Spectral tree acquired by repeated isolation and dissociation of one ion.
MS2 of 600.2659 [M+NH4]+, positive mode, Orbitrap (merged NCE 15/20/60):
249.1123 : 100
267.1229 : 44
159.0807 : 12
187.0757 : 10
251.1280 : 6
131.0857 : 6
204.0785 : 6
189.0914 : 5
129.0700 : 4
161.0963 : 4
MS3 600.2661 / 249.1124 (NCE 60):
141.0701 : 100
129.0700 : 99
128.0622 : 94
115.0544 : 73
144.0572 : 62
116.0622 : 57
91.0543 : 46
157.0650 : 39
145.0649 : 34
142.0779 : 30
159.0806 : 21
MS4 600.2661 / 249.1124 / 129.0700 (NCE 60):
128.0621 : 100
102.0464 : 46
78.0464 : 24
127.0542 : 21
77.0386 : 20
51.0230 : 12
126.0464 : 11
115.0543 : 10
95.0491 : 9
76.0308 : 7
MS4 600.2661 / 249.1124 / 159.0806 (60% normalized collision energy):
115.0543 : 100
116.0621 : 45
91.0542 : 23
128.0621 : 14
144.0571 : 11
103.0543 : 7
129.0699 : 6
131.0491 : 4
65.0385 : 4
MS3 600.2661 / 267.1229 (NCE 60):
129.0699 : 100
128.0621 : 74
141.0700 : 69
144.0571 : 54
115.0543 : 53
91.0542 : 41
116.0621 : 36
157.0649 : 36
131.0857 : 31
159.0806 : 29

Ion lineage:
C28H42NO13+, minus C14H25NO9 gives C14H17O4+, minus C3H6O3 gives C11H11O+
C28H42NO13+, minus C14H23NO8 gives C14H19O5+
- Give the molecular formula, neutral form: C28H38O13
- What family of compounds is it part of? Lignans, neolignans and related compounds > Lignan glycosides
- What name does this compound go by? (-)-Lyoniresinol 9'-O-glucoside
- Predicted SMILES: COc1cc(C2c3c(cc(OC)c(O)c3OC)CC(CO)C2COC2OC(CO)C(O)C(O)C2O)cc(OC)c1O
